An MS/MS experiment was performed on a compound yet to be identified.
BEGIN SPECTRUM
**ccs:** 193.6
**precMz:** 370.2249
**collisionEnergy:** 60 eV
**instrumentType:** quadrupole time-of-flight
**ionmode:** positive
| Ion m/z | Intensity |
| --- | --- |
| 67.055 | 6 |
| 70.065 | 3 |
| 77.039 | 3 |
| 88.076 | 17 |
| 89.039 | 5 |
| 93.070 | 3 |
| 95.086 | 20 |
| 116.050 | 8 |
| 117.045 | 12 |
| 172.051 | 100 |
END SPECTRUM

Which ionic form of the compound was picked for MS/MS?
[M+H]+
Best-fit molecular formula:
C20H27N5O2
Annotation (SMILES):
O=C(NCC1(N2CCOCC2)CCCCC1)c1cnn(-c2ccccc2)n1
